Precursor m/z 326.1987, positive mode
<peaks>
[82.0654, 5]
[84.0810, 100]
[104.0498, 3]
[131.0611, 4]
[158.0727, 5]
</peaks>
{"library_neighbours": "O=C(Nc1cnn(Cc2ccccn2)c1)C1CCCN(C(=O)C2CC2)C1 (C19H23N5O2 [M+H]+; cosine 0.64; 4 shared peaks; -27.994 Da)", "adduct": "[M+H]+", "formula": "C18H23N5O", "precursor_ion": "C18H24N5O+", "fragments": "158.0727 C9H8N3+, 84.0810 C5H10N+, 82.0654 C5H8N+", "groups": "amide; tertiary amine; benzene ring; pyrrolidine", "smiles": "CN1CCCC1C(=O)N(Cc1ccc(-n2cncn2)cc1)C1CC1", "name": "N-cyclopropyl-1-methyl-N-{[4-(1H-1,2,4-triazol-1-yl)phenyl]methyl}pyrrolidine-2-carboxamide", "instrument": "Bruker timsTOF Pro 2", "collision_energy": "40 eV", "ccs": "184.7"}
